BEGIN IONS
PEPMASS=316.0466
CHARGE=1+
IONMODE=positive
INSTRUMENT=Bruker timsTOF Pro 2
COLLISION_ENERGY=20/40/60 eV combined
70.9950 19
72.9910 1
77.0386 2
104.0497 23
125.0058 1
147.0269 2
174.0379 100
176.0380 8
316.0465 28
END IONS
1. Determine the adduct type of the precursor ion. [M+H]+
2. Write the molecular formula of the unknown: C16H13NO2S2
3. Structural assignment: c1cccc(-c2nc(CS(=O)(=O)c3ccccc3)cs2)c1
4. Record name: 4-[(benzenesulfonyl)methyl]-2-phenyl-1,3-thiazole
